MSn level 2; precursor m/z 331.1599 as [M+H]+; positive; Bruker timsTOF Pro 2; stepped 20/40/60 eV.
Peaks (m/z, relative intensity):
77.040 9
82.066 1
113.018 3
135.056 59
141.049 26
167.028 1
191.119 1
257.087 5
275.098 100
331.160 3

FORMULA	C17H22N4OS
FRAGMENTS	275.098 C13H15N4OS+, 141.049 C6H9N2S+, 135.056 C7H7N2O+
SMILES	CC(C)(C)n1nc(C2CC2)cc1C(=O)Nc1nc(C2CC2)cs1
